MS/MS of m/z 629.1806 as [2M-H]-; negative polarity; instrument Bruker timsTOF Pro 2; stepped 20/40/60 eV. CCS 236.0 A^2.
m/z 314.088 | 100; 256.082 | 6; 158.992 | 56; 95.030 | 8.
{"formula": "C14H18FNO4S", "fragments": "256.082 C12H15FNO2S-, 158.992 C6H4FO2S-, 95.030 C6H4F-", "smiles": "O=C(O)CN(C1CCCCC1)S(=O)(=O)c1ccc(F)cc1", "name": "2-(N-cyclohexyl-4-fluorobenzenesulfonamido)acetic acid"}
